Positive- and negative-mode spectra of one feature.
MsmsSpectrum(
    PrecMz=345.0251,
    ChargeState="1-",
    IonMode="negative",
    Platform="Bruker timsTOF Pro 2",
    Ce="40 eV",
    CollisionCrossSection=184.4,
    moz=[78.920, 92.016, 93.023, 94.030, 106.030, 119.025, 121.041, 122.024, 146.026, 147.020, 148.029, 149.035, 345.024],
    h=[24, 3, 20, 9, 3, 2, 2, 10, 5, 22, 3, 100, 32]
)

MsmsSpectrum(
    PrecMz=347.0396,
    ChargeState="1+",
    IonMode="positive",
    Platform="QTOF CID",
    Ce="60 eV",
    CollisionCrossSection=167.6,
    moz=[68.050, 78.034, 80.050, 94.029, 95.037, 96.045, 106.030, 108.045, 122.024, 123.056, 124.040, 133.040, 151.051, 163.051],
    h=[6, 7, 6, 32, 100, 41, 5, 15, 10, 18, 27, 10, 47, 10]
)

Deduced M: 346.0324 from 345.0251 as [M-H]-, 346.0323 from 347.0396 as [M+H]+.
1. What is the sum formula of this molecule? C16H15BrN2O2
2. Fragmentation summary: from the [M-H]- precursor, 149.035 C7H5N2O2-, 147.020 C7H3N2O2-, 122.024 C6H4NO2-, 93.023 C5H3NO-, 78.920 Br-
3. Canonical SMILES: c1ncc(O)cc1C(=O)N1CC(Cc2ccc(Br)cc2)C1
